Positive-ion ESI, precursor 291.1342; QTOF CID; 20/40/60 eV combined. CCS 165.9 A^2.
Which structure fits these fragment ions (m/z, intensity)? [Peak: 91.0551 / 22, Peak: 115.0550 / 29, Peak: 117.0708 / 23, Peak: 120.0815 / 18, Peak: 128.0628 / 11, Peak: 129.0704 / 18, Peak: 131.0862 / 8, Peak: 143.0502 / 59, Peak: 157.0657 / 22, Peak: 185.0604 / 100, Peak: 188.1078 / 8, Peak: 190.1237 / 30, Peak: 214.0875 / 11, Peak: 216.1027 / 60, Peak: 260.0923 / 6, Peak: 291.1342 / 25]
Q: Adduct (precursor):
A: [M+H]+
Q: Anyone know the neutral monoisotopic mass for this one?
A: 290.1267
Q: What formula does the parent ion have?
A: C15H19N2O4+
Q: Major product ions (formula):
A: 216.1027 C13H14NO2+, 190.1237 C12H16NO+, 185.0604 C12H9O2+, 157.0657 C11H9O+, 143.0502 C10H7O+, 117.0708 C9H9+, 115.0550 C9H7+, 91.0551 C7H7+
Q: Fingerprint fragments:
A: 91.0551 = benzyl/tropylium
Q: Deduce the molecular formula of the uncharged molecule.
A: C15H18N2O4
Q: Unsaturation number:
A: 8
Q: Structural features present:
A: carboxylic acid, amide, lactam, benzene ring
Q: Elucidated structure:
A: CN1C(=O)CCC(C(=O)NCC(=O)O)C1c1ccccc1
